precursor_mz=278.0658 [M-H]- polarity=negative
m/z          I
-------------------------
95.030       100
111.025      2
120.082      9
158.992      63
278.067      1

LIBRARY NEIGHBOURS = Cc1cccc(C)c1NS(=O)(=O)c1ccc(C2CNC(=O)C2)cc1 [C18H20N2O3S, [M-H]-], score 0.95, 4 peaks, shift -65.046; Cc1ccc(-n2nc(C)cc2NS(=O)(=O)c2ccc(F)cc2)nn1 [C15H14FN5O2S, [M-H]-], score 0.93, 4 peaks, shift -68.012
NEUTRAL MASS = 279.0729
FORMULA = C14H14FNO2S
SMILES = Cc1cccc(C)c1NS(=O)(=O)c1ccc(F)cc1
NAME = N-(2,6-dimethylphenyl)-4-fluorobenzene-1-sulfonamide
INSTRUMENT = Bruker timsTOF Pro 2
COLLISION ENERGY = 40 eV
CCS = 156.5
